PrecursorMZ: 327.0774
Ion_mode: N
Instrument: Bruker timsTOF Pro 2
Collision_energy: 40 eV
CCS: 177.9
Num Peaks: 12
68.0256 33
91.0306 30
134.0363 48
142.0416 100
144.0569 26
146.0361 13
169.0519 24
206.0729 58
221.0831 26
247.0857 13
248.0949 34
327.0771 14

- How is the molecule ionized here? [M-H]-
- Which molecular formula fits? C15H13ClN6O
- Compound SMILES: NC(=O)c1cnc(NCc2cccc(-n3cncn3)c2)c(Cl)c1
